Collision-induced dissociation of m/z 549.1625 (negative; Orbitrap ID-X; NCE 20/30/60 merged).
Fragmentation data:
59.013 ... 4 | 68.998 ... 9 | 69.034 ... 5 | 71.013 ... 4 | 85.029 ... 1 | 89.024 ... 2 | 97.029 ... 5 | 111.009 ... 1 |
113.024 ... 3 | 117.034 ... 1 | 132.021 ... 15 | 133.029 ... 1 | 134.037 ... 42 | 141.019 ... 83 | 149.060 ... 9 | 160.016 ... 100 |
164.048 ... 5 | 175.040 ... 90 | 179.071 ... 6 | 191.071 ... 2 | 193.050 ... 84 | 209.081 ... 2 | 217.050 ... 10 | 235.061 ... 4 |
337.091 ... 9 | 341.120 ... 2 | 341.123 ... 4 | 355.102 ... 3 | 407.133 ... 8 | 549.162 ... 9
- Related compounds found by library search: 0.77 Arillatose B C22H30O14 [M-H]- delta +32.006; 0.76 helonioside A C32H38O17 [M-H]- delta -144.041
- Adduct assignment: [M-H]-
- Possible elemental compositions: C30H37Cl2FS2 (0.0 ppm), C26H30O13 (+2.1 ppm), C44H22 (-4.3 ppm); 318 CHNOPSFCl formulas within 5 ppm
- Provide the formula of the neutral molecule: C26H30O13
- Precursor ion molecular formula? C26H29O13-
- Exercise: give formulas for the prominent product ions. 193.050 C10H9O4-, 175.040 C10H7O3-, 160.016 C9H4O3-, 141.019 C6H5O4-, 134.037 C8H6O2-
- Compound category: Cinnamic acids and derivatives / Hydroxycinnamic acids and derivatives
- Key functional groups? ester; lactone; phenol; alcohol; methoxy; benzene ring
- Top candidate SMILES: C=CC1C(OC2OC(CO)C(O)C(OC(=O)C=Cc3ccc(O)c(OC)c3)C2O)OC=C2C(=O)OCCC21O
